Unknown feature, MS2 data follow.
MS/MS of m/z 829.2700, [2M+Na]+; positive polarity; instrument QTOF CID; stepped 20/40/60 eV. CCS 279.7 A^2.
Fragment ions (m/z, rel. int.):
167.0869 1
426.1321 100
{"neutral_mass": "403.1420", "precursor_ion": "C48H42N2NaO10+", "fragments": "426.1321 C24H21NNaO5+", "formula": "C24H21NO5", "rdbe": "15", "groups": "ester; amide; benzene ring", "name": "[(diphenylmethyl)carbamoyl]methyl 2,3-dihydro-1,4-benzodioxine-6-carboxylate", "smiles": "O=C(COC(=O)c1ccc2c(c1)OCCO2)NC(c1ccccc1)c1ccccc1"}
